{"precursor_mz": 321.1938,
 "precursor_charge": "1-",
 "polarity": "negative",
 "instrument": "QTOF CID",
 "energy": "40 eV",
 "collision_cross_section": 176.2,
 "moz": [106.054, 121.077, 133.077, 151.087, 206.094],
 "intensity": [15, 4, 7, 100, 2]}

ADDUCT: [M-H]-
FRAGMENTS: 151.087 C8H11N2O-; 133.077 C8H9N2-; 106.054 C6H6N2-
FORMULA: C16H26N4O3
RDBE: 6
SMILES: CC1C(O)CCCN1C(=O)NCC1CCCOC1c1cn[nH]c1
